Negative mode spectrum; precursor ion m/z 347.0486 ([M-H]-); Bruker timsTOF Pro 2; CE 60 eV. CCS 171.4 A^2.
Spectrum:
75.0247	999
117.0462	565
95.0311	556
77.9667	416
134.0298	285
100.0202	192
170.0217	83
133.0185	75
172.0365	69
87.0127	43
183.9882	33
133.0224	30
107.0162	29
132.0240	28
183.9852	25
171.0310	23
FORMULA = C14H12F4N2O2S
SMILES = NS(=O)(=O)c1ccc(NCc2ccccc2F)cc1C(F)(F)F
